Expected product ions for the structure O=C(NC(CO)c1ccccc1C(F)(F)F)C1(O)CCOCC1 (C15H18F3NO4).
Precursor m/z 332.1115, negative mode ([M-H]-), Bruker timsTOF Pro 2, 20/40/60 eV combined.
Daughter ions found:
dominant (over 30%): [118.0413 [C8H6O-],285.1194 [C14H17F2NO3-]]
intermediate (5 to 30%): [112.0397 [C5H6NO2-],119.0509,176.0812,145.0404,284.1239,302.1015 [C14H15F3NO3-]]
minor (up to 5%): [145.0291 [C9H5O2-]]
CCS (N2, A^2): 190.4
